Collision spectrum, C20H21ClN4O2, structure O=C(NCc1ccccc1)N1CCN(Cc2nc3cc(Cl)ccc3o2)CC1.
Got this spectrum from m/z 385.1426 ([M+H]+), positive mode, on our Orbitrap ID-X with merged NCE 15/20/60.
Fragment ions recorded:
252.090 (100, C12H15ClN3O+), 99.091 (77, C5H11N2+), 70.065 (10, C4H8N+), 56.049 (7, C3H6N+), 44.049 (2, C2H6N+)
